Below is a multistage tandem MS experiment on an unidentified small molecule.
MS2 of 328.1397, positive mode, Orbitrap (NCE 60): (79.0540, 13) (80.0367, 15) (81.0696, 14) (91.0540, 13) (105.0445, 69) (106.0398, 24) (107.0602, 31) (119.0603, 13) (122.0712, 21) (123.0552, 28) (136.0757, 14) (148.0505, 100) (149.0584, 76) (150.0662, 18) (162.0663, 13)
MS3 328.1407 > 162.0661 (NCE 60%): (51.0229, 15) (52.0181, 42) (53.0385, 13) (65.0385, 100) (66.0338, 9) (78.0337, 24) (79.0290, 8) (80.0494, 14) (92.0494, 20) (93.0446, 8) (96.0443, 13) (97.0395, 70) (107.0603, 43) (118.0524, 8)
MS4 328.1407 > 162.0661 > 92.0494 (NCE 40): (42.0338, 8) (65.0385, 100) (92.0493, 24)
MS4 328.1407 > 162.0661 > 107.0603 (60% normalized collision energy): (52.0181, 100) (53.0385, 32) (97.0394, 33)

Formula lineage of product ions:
C16H18N5O3+ -(C8H10N2O2)-> C8H8N3O+ -(C2H2N2O)-> C6H6N+
C16H18N5O3+ -(C8H10N2O2)-> C8H8N3O+ -(C2HNO)-> C6H7N2+
- Ion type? [M+H]+
- Formula: C16H17N5O3
- Proposed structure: n1oc2c(c1CN1C(=O)NC(C)(c3cnccn3)C1=O)CCCC2
